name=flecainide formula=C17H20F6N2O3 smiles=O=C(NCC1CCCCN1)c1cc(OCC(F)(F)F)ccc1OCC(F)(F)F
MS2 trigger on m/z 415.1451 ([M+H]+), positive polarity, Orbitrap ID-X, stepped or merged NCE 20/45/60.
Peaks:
# >30%
415.1469 [C17H21F6N2O3+], 301.0302 [C11H7F6O3+], 232.0974 [C13H14NO3+], 98.0962 [C6H12N+], 81.0697 [C6H9+]
# 5-30%
398.1198 [C17H18F6NO3+], 237.0171, 236.0300, 119.0853, 82.0648 [C5H8N+], 79.0540 [C6H7+], 44.0494 [C2H6N+]
